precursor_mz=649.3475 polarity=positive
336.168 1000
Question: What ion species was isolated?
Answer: [2M+Na]+
Question: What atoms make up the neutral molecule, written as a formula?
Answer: C18H23N3O2
Question: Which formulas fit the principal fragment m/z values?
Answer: 336.168 C18H23N3NaO2+
Question: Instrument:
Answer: Bruker timsTOF Pro 2
Question: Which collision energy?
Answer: stepped 20/40/60 eV
Question: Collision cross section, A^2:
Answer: 265.0
